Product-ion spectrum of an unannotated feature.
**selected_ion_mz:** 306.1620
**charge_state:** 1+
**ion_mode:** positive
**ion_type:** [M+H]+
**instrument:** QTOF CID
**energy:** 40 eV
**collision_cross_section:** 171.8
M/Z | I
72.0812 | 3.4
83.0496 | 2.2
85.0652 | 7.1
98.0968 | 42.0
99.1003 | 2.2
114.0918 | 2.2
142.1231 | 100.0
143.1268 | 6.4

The [M+H]+ assignment implies a neutral mass of 306.1620 - 1.0073 = 305.1547 Da.
formula_candidates=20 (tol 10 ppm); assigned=C16H20FN3O2; error=+2.5 ppm; rdbe=8
Main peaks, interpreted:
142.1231 C8H16NO+, loss of C8H5FN2O
98.0968 C6H12N+, loss of C10H9FN2O2
85.0652 C5H9O+, loss of C11H12FN3O
72.0812 C4H10N+, loss of C12H11FN2O2
Match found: C16H20FN3O2 / CCN(Cc1nc(-c2ccccc2F)no1)CC1CCCO1
